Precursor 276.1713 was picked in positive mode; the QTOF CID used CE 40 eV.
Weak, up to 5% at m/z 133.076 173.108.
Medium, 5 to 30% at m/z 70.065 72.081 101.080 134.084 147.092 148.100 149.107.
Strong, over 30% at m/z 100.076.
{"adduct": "[M+H]+", "formula": "C15H21N3O2", "smiles": "CN1CCOC(C(=O)N2CCN(C)c3ccccc32)C1"}
